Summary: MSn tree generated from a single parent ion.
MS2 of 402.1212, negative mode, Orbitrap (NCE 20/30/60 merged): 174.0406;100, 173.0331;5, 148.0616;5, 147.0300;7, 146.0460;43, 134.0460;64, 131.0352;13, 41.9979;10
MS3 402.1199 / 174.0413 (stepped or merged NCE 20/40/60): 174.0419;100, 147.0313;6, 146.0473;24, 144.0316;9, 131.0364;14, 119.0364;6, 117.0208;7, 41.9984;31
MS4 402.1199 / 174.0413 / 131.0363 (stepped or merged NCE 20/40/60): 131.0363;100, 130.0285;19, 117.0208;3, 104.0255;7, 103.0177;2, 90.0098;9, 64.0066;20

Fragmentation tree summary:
C21H16N5O4-, minus C14H12O3 gives C7H4N5O-, minus CHNO gives C6H3N4-
1. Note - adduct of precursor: [M-H]-
2. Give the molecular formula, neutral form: C21H17N5O4
3. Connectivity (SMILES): c1cccc(C(OC(=O)Nc2ncnc3c2ncn3CC(=O)O)c2ccccc2)c1
